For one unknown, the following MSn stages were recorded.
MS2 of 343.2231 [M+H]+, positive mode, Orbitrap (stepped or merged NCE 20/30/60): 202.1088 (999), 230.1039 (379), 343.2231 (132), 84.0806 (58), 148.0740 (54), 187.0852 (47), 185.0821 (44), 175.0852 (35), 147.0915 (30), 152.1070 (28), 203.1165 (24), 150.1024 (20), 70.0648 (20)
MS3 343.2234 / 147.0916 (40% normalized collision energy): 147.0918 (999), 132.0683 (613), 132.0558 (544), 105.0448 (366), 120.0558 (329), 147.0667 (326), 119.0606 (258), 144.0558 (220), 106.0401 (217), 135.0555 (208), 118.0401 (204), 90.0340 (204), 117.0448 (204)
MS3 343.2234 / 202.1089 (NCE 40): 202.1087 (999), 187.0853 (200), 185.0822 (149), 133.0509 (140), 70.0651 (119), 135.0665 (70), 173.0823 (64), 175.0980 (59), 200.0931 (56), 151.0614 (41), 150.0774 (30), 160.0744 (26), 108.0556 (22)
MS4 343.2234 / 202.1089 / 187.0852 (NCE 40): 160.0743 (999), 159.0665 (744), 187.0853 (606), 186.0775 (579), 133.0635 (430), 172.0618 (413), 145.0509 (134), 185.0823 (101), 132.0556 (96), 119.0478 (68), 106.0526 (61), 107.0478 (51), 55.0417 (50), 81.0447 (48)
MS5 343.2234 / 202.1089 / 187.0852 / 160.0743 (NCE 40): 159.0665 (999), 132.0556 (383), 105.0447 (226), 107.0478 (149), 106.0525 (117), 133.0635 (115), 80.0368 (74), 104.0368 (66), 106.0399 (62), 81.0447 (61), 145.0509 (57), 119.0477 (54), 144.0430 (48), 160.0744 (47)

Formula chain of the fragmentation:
C18H27N6O+, minus C9H16N4O gives C9H11N2+
C18H27N6O+, minus C8H15NO gives C10H12N5+, minus CH3 gives C9H9N5+, minus CHN gives C8H8N4+
1. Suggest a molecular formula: C18H26N6O
2. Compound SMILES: Cn1cnc2c(N3CCCC3C(=O)NCC3CCCCC3)ncnc21
